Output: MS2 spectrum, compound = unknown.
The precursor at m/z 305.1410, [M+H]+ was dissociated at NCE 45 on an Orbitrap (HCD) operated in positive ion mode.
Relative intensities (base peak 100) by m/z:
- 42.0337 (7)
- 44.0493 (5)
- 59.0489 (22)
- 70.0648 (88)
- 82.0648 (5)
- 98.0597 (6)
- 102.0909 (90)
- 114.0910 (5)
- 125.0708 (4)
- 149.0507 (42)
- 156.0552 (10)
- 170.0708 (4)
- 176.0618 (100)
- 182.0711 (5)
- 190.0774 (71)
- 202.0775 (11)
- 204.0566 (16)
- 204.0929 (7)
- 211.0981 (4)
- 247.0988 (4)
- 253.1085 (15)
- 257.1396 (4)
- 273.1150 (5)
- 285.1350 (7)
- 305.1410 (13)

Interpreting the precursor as [M+H]+ gives M = 305.1410 - 1.0073, i.e. 304.1337 Da.
formula_candidates=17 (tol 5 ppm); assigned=C15H17FN4O2; error=+0.6 ppm; rdbe=9
With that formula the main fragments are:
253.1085 C14H13N4O+, loss of CH5FO
204.0566 C10H7FN3O+, loss of C5H11NO
202.0775 C11H9FN3+, loss of C4H9NO2
190.0774 C10H9FN3+, loss of C5H9NO2
176.0618 C9H7FN3+, loss of C6H11NO2
149.0507 C8H6FN2+, loss of C7H12N2O2
102.0909 C5H12NO+, loss of C10H6FN3O
70.0648 C4H8N+, loss of C11H10FN3O2
59.0489 C3H7O+, loss of C12H11FN4O
Matched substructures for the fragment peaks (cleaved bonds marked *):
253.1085 *CCN1CCN(c2ncnc3cccc(*)c23)CC1=O
204.0566 *C(=O)CN(*)c1ncnc2cccc(F)c12
202.0775 *CCN(C*)c1ncnc2cccc(F)c12
149.0507 *c1ncnc2cccc(F)c12
The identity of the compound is COCCN1CCN(c2ncnc3cccc(F)c23)CC1=O, formula C15H17FN4O2.
